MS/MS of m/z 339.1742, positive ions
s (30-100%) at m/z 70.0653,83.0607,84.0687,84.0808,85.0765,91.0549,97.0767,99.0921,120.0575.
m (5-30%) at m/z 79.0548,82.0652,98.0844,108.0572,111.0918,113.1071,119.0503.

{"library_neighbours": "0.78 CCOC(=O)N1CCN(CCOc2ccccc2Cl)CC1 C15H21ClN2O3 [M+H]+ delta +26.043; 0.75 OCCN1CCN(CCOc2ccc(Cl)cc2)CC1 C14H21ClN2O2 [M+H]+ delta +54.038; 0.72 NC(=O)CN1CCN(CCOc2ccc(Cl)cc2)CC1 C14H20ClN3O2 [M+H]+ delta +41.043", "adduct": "[M+H]+", "neutral_mass": "338.1664", "candidate_formulas": "C17H26N2O3S (+1.5 ppm), C11H27N6O2PS (+4.6 ppm), C15H23FN6S (-5.8 ppm), C17H26F4S (-6.5 ppm), C14H22N6O4 (-9.8 ppm); 43 CHNOPSFCl formulas within 10 ppm", "formula": "C17H26N2O3S", "smiles": "CS(=O)(=O)c1cccc(OCCN2CCN(C3CCC3)CC2)c1", "instrument": "Bruker timsTOF Pro 2", "collision_energy": "60 eV", "ccs": "171.8"}
